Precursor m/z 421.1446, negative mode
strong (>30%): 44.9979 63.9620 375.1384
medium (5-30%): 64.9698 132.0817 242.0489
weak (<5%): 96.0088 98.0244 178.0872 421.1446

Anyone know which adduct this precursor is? [M+HCOO]-. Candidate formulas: C14H27F2O7P (+0.4 ppm), C9H20ClF3N10O (+0.5 ppm), C12H21F5N6S (-1.2 ppm), C11H24Cl2F2N8 (-1.3 ppm), C19H24N2O4S (+1.9 ppm); 57 CHNOPSFCl formulas within 5 ppm. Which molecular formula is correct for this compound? C19H24N2O4S. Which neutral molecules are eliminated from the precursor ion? CH2O2 (formic acid from the adduct) to 375.1384. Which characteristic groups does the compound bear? amide; sulfone; benzene ring. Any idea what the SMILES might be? O=C(NCC(=O)N1CCCc2ccccc21)C1CC12CCS(=O)(=O)CC2. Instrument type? Orbitrap ID-X. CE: NCE 15/20/60 merged.
